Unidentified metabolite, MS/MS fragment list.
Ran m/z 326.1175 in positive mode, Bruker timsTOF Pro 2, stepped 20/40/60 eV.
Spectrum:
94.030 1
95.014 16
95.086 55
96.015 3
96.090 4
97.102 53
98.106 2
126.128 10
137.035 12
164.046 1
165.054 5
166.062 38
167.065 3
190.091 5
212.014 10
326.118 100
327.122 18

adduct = [M+H]+
precursor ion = C14H20N3O4S+
formula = C14H19N3O4S
rdbe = 7
smiles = O=S(=O)(CC1CCCCC1)NCc1noc(-c2ccco2)n1
